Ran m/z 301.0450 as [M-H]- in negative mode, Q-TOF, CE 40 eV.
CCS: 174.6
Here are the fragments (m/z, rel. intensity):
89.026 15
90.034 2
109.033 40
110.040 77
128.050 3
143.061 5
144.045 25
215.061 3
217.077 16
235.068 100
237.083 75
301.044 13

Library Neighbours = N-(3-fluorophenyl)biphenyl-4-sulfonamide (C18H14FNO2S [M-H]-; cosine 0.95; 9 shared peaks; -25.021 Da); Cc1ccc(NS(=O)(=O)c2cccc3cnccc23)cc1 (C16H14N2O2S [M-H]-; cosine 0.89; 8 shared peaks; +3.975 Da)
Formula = C15H11FN2O2S
Precursor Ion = C15H10FN2O2S-
Name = N-(3-fluorophenyl)quinoline-6-sulfonamide
Smiles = O=S(=O)(Nc1cccc(F)c1)c1ccc2ncccc2c1
